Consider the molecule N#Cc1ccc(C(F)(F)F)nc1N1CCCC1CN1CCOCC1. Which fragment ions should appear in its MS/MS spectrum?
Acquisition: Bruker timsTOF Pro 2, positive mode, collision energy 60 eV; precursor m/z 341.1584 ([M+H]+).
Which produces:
180.038[100%]
171.017[91%]
200.044[63%]
226.059[52%]
153.027[47%]
212.045[41%]
206.053[24%]
254.091[22%]
173.032[18%]
151.012[16%]
217.057[15%]
100.077[15%]
168.038[14%]
126.016[12%]
198.028[12%]
186.046[12%]
238.060[11%]
146.022[10%]
168.066[9%]
167.060[8%]
